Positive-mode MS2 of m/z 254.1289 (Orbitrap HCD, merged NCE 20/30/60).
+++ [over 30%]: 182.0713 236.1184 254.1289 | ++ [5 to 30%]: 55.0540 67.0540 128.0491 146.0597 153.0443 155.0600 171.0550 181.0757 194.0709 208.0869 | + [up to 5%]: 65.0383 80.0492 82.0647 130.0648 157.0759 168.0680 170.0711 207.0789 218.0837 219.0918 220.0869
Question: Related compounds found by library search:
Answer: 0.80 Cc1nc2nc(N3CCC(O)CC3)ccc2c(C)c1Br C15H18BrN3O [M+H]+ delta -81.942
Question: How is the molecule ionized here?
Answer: [M+H]+
Question: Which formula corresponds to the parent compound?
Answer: C15H15N3O
Question: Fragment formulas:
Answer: 236.1184 C15H14N3+; 208.0869 C13H10N3+; 182.0713 C11H8N3+; 155.0600 C10H7N2+; 153.0443 C10H5N2+
Question: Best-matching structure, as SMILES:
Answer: N#Cc1cc2ccccc2nc1N1CCC(O)CC1
